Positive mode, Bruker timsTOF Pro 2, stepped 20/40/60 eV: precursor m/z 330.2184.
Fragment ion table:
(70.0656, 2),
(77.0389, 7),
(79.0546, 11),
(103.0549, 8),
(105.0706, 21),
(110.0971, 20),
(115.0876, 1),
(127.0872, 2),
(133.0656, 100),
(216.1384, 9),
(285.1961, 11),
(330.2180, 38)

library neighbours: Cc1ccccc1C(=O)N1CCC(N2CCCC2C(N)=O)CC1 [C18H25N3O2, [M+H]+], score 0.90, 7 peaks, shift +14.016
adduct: [M+H]+
formula: C19H27N3O2
groups: amide; tertiary amine; benzene ring; piperidine; pyrrolidine
smiles: CCc1ccc(C(=O)N2CCC(N3CCCC3C(N)=O)CC2)cc1
